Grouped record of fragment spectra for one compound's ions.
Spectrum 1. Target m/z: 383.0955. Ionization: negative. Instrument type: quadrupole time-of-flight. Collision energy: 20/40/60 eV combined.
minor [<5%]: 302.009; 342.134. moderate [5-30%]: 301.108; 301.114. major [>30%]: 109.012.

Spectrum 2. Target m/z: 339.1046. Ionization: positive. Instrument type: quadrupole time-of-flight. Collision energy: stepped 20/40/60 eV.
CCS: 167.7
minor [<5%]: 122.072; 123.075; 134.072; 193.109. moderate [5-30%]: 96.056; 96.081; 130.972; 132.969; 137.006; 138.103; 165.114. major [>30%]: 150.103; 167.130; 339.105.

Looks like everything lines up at 338.0973 from 383.0955 as [M+HCOO]-, 338.0973 from 339.1046 as [M+H]+ neutral.
Question: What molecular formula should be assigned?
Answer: C15H19ClN4OS
Question: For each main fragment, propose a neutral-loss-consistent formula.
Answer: from the [M+H]+ precursor, 167.130 C8H15N4+; 150.103 C8H12N3+; 138.103 C7H12N3+; 130.972 C5H4ClS+; 96.056 C4H6N3+
Question: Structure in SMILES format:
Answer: O=C(CCc1ccc(Cl)s1)NCc1nnc2n1CCCCC2
